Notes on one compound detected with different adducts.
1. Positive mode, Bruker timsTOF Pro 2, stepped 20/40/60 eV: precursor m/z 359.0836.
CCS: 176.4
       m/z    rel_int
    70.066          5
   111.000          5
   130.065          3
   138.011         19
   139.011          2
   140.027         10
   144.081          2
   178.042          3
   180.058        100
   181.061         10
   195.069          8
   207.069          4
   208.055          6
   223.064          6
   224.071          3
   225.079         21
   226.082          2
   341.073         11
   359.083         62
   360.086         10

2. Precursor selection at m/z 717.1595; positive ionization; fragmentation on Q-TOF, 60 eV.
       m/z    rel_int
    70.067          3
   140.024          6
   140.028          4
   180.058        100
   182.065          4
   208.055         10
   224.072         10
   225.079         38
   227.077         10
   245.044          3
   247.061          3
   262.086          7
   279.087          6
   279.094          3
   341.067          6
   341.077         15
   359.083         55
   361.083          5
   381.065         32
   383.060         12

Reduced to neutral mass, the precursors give 358.0763 from 359.0836 as [M+H]+; 358.0761 from 717.1595 as [2M+H]+.
Q: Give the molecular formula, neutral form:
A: C15H19ClN2O4S
Q: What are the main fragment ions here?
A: from the [2M+H]+ precursor, 359.083 C15H20ClN2O4S+; 225.079 C11H14ClN2O+; 180.058 C10H11ClN+
Q: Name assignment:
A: N-[1-(2-chlorophenyl)-2-oxopiperidin-3-yl]-2-methanesulfonylpropanamide
Q: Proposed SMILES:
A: CC(C(=O)NC1CCCN(c2ccccc2Cl)C1=O)S(C)(=O)=O
